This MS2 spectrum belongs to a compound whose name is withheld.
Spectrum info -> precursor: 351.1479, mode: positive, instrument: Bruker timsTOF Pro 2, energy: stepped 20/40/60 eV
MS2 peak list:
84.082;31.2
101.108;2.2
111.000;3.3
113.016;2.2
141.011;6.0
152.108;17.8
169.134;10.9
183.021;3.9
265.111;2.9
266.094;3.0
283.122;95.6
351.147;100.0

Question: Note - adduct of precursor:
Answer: [M+H]+
Question: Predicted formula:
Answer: C18H23ClN2O3
Question: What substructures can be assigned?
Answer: amide, benzene ring, piperidine, aryl chloride
Question: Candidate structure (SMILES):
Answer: O=C(CCOc1ccc(Cl)cc1)NC1CCN(C(=O)C2CC2)CC1
Question: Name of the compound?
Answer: 3-(4-chlorophenoxy)-N-(1-cyclopropanecarbonylpiperidin-4-yl)propanamide
